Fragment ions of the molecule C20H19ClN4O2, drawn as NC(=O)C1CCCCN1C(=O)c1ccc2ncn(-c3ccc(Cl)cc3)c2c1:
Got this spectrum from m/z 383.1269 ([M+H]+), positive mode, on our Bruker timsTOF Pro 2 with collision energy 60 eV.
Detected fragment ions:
84.082 3
92.051 2
166.066 2
192.069 9
193.076 5
194.085 3
200.027 14
227.038 22
228.045 100
230.049 3
242.062 3
254.051 2
255.038 13
257.049 6
273.043 2
310.075 3
338.106 3
